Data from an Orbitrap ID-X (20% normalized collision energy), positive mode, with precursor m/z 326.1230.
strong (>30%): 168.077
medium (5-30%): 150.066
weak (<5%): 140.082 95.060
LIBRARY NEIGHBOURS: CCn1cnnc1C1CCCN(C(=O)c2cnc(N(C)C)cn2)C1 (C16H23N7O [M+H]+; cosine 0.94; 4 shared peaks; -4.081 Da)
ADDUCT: [M+H]+
FORMULA: C14H14F3N5O
FRAGMENTS: 150.066 C7H8N3O+
SMILES: O=C(c1cnc(N(C)C)cn1)N(CC(F)(F)F)c1ccccn1
